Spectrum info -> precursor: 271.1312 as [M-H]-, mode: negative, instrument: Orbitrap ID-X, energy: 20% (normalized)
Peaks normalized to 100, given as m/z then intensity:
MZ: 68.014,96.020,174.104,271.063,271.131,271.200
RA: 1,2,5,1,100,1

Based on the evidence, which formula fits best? C13H16N6O
Annotate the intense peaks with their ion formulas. 174.104 C10H12N3-
Q: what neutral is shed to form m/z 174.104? C3H3N3O
Proposed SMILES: C1Cc2nc(C3CC3)nc(NCc3n[nH]c(=O)[nH]3)c2C1
